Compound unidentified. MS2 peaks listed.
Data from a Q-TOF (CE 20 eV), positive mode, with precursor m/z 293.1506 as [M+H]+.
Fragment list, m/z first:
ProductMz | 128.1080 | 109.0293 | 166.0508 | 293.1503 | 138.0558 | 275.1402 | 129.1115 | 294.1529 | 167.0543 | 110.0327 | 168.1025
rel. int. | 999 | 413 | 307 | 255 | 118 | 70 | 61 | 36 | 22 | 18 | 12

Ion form [M+H]+; neutral M computed as 293.1506 - 1.0073 = 292.1433.
Considering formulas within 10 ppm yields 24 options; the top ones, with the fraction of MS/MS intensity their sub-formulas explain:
C8H20N8O2S +1.1 ppm, 93%
C15H20N2O4 +3.5 ppm, 94%
C9H21N6O3P +7.0 ppm, 78%
Tied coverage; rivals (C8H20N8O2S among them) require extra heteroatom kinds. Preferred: C15H20N2O4, +3.5 ppm, RDBE 7.
Annotated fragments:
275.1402 C15H19N2O3+, loss of water (H2O)
166.0508 C8H8NO3+, loss of C7H13NO
138.0558 C7H8NO2+, loss of C8H13NO2
128.1080 C7H14NO+, loss of C8H7NO3
109.0293 C6H5O2+, loss of C9H16N2O2
Product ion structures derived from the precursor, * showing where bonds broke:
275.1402 *CCC1(CC*)CN(C(=O)CNC(=O)c2ccoc2C)C1
166.0508 *C(=O)CNC(=O)c1ccoc1C
138.0558 *CNC(=O)c1ccoc1C
128.1080 *N1CC2(CCOCC2)C1
It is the C15H20N2O4 compound drawn as O=C(CNC(=O)c1ccoc1C)N1CC2(CCOCC2)C1.
